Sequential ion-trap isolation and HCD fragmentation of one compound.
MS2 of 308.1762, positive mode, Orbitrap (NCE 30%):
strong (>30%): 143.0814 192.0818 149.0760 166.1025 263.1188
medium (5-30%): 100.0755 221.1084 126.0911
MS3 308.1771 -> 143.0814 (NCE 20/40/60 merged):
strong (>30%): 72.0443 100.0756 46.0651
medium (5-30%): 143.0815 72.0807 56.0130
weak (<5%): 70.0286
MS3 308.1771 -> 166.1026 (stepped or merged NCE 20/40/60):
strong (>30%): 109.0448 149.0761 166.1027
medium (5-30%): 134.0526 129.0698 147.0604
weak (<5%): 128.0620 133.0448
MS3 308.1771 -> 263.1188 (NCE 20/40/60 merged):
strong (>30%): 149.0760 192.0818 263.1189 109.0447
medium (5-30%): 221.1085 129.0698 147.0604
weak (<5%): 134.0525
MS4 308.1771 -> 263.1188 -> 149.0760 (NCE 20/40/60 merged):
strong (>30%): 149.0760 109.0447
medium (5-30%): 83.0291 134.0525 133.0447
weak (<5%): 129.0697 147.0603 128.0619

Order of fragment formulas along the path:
C16H23FN3O2+ -(C10H12FN)-> C6H11N2O2+
C16H23FN3O2+ -(C6H10N2O2)-> C10H13FN+
C16H23FN3O2+ -(C2H7N)-> C14H16FN2O2+ -(C4H6N2O2)-> C10H10F+
{"adduct": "[M+H]+", "formula": "C16H22FN3O2", "smiles": "CN(C)C(=O)CCNC(=O)N1CCCC1c1cccc(F)c1"}
